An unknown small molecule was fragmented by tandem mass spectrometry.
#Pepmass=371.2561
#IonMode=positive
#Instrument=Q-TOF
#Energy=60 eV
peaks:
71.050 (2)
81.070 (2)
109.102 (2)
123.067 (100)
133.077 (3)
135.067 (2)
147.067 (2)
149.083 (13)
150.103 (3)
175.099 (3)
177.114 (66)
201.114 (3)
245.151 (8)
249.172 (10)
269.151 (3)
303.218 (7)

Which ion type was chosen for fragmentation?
[M+H]+
Computed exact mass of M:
370.2481
Fragment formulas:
249.172 C13H21N4O+; 245.151 C12H17N6+; 177.114 C9H13N4+; 149.083 C7H9N4+; 123.067 C5H7N4+
Formula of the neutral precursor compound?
C20H30N6O
Structural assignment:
CC(C)C1OCCCC1Nc1cc(N2CCC(n3cccn3)CC2)ncn1
